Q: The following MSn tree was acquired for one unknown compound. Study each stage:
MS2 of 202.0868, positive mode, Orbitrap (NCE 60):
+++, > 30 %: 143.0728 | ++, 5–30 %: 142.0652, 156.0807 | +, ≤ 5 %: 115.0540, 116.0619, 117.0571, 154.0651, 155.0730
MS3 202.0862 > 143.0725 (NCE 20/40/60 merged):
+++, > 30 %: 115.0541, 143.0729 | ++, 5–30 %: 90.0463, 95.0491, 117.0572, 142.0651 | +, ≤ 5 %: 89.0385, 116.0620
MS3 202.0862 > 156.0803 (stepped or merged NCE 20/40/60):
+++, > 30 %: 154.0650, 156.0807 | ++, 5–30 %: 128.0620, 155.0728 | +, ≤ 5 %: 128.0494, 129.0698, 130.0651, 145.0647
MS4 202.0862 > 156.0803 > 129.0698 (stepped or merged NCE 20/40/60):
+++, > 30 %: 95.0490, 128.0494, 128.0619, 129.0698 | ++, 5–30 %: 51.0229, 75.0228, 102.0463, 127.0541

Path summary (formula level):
C12H12NO2+ -(C2H3O2)-> C10H9N+
C12H12NO2+ -(CH2O2)-> C11H10N+ -(CHN)-> C10H9+
How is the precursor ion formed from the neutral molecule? [M+H]+. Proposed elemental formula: C12H11NO2. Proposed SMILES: O=C(O)CCc1ccnc2ccccc12. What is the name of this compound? 4-quinolinepropanoic acid.
